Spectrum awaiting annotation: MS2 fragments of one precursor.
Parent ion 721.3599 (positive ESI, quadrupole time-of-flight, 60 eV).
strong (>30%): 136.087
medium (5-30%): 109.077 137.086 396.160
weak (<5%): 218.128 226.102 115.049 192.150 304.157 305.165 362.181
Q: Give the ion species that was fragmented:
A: [2M+H]+
Q: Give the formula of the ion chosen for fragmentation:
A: C38H45F4N8O2+
Q: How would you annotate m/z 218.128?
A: C12H16N3O+
Q: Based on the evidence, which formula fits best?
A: C19H22F2N4O
Q: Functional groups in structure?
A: amide; secondary amine; benzene ring; piperidine; pyrazole; aryl fluoride
Q: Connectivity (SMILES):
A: Cn1ncc2c1CCNC2C(=O)N1CCC(c2ccc(F)cc2F)CC1
